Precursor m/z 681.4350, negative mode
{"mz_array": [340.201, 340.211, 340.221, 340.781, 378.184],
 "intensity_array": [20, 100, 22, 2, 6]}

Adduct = [2M-H]-
Formula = C19H27N5O
Instrument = Bruker timsTOF Pro 2
Collision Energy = 20 eV
